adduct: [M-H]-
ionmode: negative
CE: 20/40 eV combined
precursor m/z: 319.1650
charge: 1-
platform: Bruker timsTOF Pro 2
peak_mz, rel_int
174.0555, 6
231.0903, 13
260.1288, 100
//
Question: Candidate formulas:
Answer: C15H23F3N2O2 (+3.5 ppm), C17H24N2O4 (-4.2 ppm), C20H26ClF (+4.9 ppm), C17H30ClFS (-5.6 ppm), C15H29O5P (-9.3 ppm); 26 CHNOPSFCl formulas within 10 ppm
Question: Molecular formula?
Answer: C17H24N2O4
Question: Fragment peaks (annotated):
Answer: 260.1288 C15H18NO3-, 174.0555 C10H8NO2-
Question: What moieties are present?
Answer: amide, alcohol, benzene ring, piperidine
Question: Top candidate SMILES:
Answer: CCOc1ccc(CC(=O)N2CCCC(O)(CC(N)=O)C2)cc1
Question: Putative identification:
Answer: 2-{1-[2-(4-ethoxyphenyl)acetyl]-3-hydroxypiperidin-3-yl}acetamide
